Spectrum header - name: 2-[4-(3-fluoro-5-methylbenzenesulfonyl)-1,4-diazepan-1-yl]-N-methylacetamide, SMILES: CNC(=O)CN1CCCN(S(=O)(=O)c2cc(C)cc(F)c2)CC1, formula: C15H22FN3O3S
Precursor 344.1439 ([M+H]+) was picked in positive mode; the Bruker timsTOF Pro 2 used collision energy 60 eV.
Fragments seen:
ABUNDANT, > 30 %: 82.066 [C5H8N+]	109.045 [C7H6F+]	111.092 [C6H11N2+]
LESS ABUNDANT, 5–30 %: 68.050 [C4H6N+]	70.066 [C4H8N+]	83.030	83.061 [C4H7N2+]	84.081 [C5H10N+]	97.077 [C5H9N2+]	113.107 [C6H13N2+]	157.012 [C7H6FOS+]
LOW ABUNDANCE, ≤ 5 %: 173.007 [C7H6FO2S+]
